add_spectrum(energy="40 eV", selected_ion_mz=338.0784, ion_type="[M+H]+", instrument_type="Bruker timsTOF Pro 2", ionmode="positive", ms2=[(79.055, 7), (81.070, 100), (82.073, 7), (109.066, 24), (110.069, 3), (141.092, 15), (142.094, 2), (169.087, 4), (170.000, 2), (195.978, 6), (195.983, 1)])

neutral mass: 337.0708
formula: C12H14F3N3O3S
smiles: COC(=O)C1CCCC(C(=O)Nc2nnc(C(F)(F)F)s2)C1
